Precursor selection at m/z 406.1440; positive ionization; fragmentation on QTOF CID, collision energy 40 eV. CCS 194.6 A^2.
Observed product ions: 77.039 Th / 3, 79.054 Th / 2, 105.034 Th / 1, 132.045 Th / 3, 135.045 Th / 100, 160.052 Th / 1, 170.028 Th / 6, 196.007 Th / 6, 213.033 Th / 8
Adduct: [M+H]+
Formula: C19H23N3O5S
Fragments: 213.033 C8H9N2O3S+; 170.028 C7H8NO2S+; 135.045 C8H7O2+
Smiles: CC(C)NS(=O)(=O)c1cccc(CNC(=O)NCc2ccc3c(c2)OCO3)c1
